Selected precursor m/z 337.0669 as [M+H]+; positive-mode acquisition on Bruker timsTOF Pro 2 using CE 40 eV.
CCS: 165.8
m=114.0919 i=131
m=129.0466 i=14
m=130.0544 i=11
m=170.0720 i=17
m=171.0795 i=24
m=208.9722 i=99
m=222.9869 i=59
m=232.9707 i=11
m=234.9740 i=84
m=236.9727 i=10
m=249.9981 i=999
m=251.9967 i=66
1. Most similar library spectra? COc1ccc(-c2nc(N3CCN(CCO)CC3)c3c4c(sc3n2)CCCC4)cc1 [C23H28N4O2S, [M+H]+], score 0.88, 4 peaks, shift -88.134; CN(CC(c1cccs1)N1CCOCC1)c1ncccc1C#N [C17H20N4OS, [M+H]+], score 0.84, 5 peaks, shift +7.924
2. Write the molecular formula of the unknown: C14H17BrN4O
3. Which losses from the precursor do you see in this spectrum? C4H9NO (morpholine) to 249.9981
4. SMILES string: Brc1cnc(NCCN2CCOCC2)c2ncccc12
